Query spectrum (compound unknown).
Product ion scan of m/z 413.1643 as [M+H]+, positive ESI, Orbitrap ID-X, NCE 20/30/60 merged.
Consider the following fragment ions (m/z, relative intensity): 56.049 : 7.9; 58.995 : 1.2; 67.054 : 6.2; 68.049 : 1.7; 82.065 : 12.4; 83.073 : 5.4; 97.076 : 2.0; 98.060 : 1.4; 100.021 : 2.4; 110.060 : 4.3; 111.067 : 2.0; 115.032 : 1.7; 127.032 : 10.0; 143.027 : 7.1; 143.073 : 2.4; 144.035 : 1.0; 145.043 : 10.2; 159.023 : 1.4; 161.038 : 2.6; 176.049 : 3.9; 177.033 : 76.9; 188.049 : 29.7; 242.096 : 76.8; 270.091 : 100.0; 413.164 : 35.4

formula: C21H24N4O3S
smiles: CCn1cnc(S(=O)(=O)N2CCC(C(=O)Nc3cccc4ccccc34)CC2)c1
name: 1-[(1-ETHYL-1H-IMIDAZOL-4-YL)SULFONYL]-N-(NAPHTHALEN-1-YL)PIPERIDINE-4-CARBOXAMIDE
